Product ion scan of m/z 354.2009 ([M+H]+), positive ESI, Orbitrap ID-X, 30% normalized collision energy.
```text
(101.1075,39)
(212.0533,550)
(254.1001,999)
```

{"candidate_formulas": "C12H28ClN7O3 (-1.7 ppm), C20H32ClNS (-2.2 ppm), C15H26F3N3O3 (+2.8 ppm), C21H27N3S (+3.0 ppm), C16H33FNO2PS (-4.9 ppm); 18 CHNOPSFCl formulas within 5 ppm", "formula": "C21H27N3S", "fragments": "254.1001 C16H16NS+, 212.0533 C13H10NS+, 101.1075 C5H13N2+", "smiles": "c1cc(C(C)C)cc2c1Sc1ncccc1CC2N1CCN(C)CC1"}
